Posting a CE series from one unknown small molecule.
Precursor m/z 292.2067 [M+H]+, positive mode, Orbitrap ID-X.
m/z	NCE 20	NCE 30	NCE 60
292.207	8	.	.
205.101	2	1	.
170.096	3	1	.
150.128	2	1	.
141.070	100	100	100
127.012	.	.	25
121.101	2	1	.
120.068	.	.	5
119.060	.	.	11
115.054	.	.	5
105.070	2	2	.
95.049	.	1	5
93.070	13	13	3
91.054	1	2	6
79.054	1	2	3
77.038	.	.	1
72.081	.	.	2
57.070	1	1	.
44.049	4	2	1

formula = C21H25N
class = Naphthalenes
smiles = CN(CC=CC#CC(C)(C)C)Cc1cccc2ccccc12
name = terbinafine
